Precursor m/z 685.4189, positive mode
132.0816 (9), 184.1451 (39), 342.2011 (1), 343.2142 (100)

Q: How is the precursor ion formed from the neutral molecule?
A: [2M+H]+
Q: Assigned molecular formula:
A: C19H26N4O2
Q: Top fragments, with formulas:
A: 343.2142 C19H27N4O2+; 184.1451 C9H18N3O+; 132.0816 C9H10N+
Q: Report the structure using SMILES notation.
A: O=C(C1Cc2ccccc2CN1)N1CCCC(N2CCNCC2=O)C1
Q: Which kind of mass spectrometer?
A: Bruker timsTOF Pro 2
Q: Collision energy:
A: stepped 20/40/60 eV
Q: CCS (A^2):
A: 254.9
